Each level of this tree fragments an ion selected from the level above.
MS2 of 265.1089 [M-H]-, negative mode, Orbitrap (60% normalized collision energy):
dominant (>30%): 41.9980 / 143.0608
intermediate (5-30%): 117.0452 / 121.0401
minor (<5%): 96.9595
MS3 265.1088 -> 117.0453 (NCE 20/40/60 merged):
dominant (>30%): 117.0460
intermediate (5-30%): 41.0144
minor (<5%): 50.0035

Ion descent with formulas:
C15H13N4O- -(C8H8N2O)-> C7H5N2-
{"formula": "C15H14N4O", "smiles": "CC(NC(=O)c1cccnc1)c1nc2ccccc2[nH]1"}
